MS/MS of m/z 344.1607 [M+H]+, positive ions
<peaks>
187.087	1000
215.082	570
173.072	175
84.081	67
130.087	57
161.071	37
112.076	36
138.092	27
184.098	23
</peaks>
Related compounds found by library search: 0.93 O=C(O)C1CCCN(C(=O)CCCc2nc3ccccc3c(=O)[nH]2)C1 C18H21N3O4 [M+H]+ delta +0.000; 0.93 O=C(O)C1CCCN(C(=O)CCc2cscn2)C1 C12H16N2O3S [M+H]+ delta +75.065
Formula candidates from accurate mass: C18H21N3O4 (+0.6 ppm), C13H30ClN3OS2 (+4.5 ppm), C17H24F2NO2P (+6.3 ppm), C15H25N3O4S (-9.2 ppm); 52 CHNOPSFCl formulas within 10 ppm
Anyone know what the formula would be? C18H21N3O4
Annotated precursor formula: C18H22N3O4+
Main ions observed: 215.082 C12H11N2O2+, 187.087 C11H11N2O+, 173.072 C10H9N2O+, 161.071 C9H9N2O+, 130.087 C6H12NO2+, 112.076 C6H10NO+, 84.081 C5H10N+
Identify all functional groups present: carboxylic acid, amide, benzene ring, pyrrolidine, pyrimidine
What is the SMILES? CC1(C(=O)O)CCN(C(=O)CCCc2nc3ccccc3c(=O)[nH]2)C1
Instrument: Bruker timsTOF Pro 2
CE: 40 eV
Collision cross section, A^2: 182.3
